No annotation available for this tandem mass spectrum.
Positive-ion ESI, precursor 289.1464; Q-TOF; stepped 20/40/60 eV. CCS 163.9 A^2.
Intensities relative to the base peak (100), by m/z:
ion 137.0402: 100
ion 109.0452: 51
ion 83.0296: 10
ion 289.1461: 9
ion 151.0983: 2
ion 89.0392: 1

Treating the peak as [M+H]+ leaves a neutral of 289.1464 - 1.0073 = 288.1391 Da.
Of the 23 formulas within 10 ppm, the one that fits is C15H17FN4O (+1.7 ppm, RDBE 9).
Fragment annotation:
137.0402 C8H6FO+, loss of C7H12N4
109.0452 C7H6F+, loss of C8H12N4O; fluorobenzyl
Here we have 1-(4-fluoro-2-methylbenzoyl)-2-(1H-1,2,4-triazol-3-yl)piperidine, C15H17FN4O, whose SMILES is C1CCN(C(=O)c2ccc(F)cc2C)C(c2nc[nH]n2)C1.
